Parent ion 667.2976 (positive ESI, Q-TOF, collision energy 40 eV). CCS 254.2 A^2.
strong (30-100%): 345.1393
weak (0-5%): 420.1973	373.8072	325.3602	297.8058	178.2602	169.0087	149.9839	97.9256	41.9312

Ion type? [2M+Na]+. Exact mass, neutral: 322.1529. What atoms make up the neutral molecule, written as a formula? C16H22N2O5.
